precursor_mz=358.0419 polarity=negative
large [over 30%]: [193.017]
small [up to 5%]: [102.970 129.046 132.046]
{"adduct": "[M-H]-", "neutral_mass": "359.0495", "formula": "C17H14ClN3O2S", "precursor_ion": "C17H13ClN3O2S-", "smiles": "COc1cccc(-c2nsc(NC(=O)c3cccc(C)c3Cl)n2)c1", "instrument": "Bruker timsTOF Pro 2", "collision_energy": "60 eV", "ccs": "188.7"}
